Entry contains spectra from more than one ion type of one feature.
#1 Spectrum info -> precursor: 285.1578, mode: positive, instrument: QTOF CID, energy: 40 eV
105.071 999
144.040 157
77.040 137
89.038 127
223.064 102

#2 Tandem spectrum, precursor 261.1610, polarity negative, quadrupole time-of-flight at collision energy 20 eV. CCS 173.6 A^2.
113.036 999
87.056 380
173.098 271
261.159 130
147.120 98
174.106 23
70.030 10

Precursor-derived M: 262.1686 from 285.1578 as [M+Na]+, 262.1683 from 261.1610 as [M-H]-.
Formula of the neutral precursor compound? C15H22N2O2
Main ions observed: from the [M-H]- precursor, 173.098 C12H13O-, 147.120 C11H15-, 113.036 C4H5N2O2-, 87.056 C3H7N2O-
Predicted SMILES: CCCCc1ccc(CC(=O)NC(C)C(N)=O)cc1
